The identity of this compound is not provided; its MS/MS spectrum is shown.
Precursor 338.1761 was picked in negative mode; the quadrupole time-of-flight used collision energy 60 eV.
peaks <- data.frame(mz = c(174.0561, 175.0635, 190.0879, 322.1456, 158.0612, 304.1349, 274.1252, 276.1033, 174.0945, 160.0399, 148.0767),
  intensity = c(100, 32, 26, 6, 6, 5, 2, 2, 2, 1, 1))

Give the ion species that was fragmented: [M-H]-. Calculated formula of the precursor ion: C21H24NO3-. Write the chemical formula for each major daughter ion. 322.1456 C20H20NO3-; 304.1349 C20H18NO2-; 190.0879 C11H12NO2-; 175.0635 C10H9NO2-; 174.0561 C10H8NO2-; 158.0612 C10H8NO-. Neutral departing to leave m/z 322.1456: CH4. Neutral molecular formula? C21H25NO3. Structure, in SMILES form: c1(C(=O)Nc2cc(C(C)(C)C)ccc2O)cccc(C2CCOC2)c1. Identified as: N-(5-tert-butyl-2-hydroxyphenyl)-3-(oxolan-3-yl)benzamide.
